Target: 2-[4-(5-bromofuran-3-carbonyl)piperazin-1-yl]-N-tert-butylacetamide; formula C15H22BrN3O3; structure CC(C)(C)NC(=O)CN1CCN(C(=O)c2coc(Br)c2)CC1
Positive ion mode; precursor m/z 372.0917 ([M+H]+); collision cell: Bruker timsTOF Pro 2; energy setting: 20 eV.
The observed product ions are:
99.092 ... 298 (C5H11N2+)
215.965 ... 29 (C7H7BrNO2+)
271.008 ... 853 (C10H12BrN2O2+)
316.030 ... 259 (C11H15BrN3O3+)
372.092 ... 1000 (C15H23BrN3O3+)
Collision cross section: 190.8
